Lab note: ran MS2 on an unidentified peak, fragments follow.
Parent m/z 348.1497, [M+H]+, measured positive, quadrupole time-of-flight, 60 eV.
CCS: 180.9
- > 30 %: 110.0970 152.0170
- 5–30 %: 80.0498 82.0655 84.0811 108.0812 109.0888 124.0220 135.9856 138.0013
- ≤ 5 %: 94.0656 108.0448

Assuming [M+H]+, what neutral mass results? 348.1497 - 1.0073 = 347.1424 Da.
64 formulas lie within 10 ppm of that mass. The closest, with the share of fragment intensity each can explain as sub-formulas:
C13H22FN5O3S -0.9 ppm, 100%
C14H26N3O3PS -2.4 ppm, 100%
C16H21N5O2S +2.4 ppm, 100%
Rather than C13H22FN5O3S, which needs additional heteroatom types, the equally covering C16H21N5O2S is selected (+2.4 ppm, RDBE 9).
Key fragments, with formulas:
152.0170 C7H6NOS+, loss of C9H16N4O
138.0013 C6H4NOS+, loss of C10H18N4O
135.9856 C6H2NOS+, loss of C10H20N4O
110.0970 C7H12N+, loss of C9H10N4O2S
109.0888 C7H11N+, loss of C9H11N4O2S
82.0655 C5H8N+, loss of C11H14N4O2S
80.0498 C5H6N+, loss of C11H16N4O2S
Likely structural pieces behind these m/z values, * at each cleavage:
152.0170 *c1ccsc1NC(=O)C(*)C
110.0970 *CC1CCCN1C(*)C
109.0888 *CC1CCCN1C(*)C
82.0655 *CC1CCCN1*
Match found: C16H21N5O2S / CC(C(=O)Nc1sccc1C(N)=O)N1CCCC1Cn1cccn1
